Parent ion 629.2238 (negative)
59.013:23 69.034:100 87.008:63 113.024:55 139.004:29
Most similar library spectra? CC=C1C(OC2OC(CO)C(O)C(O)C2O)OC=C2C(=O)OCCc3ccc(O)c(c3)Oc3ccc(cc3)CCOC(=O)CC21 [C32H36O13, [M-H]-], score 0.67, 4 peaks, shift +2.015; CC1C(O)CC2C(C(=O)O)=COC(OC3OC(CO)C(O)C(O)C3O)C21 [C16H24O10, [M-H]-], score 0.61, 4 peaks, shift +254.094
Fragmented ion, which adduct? [M-H]-
Candidate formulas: C32H38O13 (-0.3 ppm), C31H39ClF4N2O3S (+0.7 ppm), C30H44Cl2N2O6S (+2.2 ppm), C36H33F3N2O5 (-4.9 ppm); 421 CHNOPSFCl formulas within 5 ppm
Anyone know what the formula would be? C32H38O13
Which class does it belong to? Terpene glycosides
Assigned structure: CC=C1C(OC2OC(CO)C(O)C(O)C2O)OC=C(C(=O)OCCc2ccc(O)cc2)C1CC(=O)OCCc1ccc(O)cc1
Which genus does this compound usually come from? Fraxinus
Instrument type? Orbitrap ID-X
Which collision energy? 60% (normalized)
